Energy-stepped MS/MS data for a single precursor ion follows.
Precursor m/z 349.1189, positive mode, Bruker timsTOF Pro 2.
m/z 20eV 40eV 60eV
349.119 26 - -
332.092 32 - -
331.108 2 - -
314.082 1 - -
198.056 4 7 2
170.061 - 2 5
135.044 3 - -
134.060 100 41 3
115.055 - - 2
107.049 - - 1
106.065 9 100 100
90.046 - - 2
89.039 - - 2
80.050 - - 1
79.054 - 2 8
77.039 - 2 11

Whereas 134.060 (C8H8NO+) is the most intense fragment under gentle conditions, 106.065 (C7H8N+) prevails under harsh ones.
- Precursor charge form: [M+H]+
- Fragmentation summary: 332.092 C20H14NO4+; 134.060 C8H8NO+; 106.065 C7H8N+; 77.039 C6H5+
- Identify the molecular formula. C20H16N2O4
- Which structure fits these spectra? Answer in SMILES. NC(=O)c1ccc(COC(=O)c2cccnc2Oc2ccccc2)cc1
